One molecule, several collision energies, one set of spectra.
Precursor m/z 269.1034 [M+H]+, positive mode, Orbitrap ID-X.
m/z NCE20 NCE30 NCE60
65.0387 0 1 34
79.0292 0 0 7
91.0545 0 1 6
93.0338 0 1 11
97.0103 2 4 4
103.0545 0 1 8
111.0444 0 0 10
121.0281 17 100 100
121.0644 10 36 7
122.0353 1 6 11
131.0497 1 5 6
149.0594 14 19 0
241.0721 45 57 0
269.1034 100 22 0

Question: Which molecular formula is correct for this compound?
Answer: C14H12N4O2
Question: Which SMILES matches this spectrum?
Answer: n1cnccc1-c1noc(-c2ccccc2OCC)n1
